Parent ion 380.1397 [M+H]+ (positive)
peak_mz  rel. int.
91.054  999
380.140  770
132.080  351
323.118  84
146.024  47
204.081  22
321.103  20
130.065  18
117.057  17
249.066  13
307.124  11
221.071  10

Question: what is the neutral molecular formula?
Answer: C24H17N3O2
Question: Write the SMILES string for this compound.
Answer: CN1C(=O)c2ccccc2-n2c(nc3ccccc3c2=O)C1=Cc1ccccc1
Question: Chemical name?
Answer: Benzomalvin B
Question: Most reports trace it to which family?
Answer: Trichocomaceae
Question: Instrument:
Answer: Orbitrap ID-X
Question: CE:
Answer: merged NCE 20/30/45/60
